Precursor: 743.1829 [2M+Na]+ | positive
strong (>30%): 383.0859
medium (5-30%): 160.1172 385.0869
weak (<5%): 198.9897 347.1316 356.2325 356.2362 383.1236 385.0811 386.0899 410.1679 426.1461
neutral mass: 360.0966
formula: C18H20N2O2S2
fragments: 383.0859 C18H20N2NaO2S2+
smiles: O=C(NCCCN1CCOCC1)c1cc2sc3ccccc3c2s1
instrument: Bruker timsTOF Pro 2
collision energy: 20/40/60 eV combined
ccs: 260.4
